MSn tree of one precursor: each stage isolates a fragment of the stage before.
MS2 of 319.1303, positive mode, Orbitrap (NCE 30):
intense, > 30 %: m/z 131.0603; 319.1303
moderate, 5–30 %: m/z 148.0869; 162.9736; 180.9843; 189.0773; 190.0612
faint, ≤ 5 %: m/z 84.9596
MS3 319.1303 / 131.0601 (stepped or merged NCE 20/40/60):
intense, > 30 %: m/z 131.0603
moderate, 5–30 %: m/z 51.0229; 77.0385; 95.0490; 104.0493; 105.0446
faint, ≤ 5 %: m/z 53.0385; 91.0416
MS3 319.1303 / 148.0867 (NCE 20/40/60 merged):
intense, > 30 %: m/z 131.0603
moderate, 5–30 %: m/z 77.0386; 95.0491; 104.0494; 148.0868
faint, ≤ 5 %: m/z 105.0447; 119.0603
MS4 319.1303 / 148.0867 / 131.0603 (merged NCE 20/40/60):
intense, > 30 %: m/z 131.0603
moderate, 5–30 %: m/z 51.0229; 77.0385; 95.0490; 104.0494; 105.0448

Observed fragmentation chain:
C17H15N6O+, minus C9H8N4O gives C8H7N2+
C17H15N6O+, minus C9H5N3O gives C8H10N3+, minus H3N gives C8H7N2+
Q: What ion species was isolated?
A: [M+H]+
Q: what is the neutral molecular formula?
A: C17H14N6O
Q: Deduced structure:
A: O=C(NCc1nc2ccccc2[nH]1)c1cc(-c2ccncc2)n[nH]1
